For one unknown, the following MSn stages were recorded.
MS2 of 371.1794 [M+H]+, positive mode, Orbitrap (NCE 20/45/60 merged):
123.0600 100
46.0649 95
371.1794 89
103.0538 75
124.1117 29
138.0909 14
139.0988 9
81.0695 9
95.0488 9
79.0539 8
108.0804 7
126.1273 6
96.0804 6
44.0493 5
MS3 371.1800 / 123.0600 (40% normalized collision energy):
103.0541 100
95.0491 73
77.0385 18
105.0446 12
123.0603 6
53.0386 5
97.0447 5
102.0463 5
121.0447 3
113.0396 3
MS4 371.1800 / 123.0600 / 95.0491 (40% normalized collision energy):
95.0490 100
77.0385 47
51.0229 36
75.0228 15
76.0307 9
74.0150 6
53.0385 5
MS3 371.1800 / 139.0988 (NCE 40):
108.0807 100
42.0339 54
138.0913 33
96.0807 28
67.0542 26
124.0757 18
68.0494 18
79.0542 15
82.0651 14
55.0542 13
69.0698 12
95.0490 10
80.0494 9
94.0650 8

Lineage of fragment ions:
C18H28FN2O3S+, minus C10H20N2O3S gives C8H8F+
C18H28FN2O3S+, minus C10H15FNO2S gives C8H13NO+
{"formula": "C18H27FN2O3S", "smiles": "CN(C)C1CCC2C(C1)OCCN2S(=O)(=O)CCc1ccc(F)cc1"}
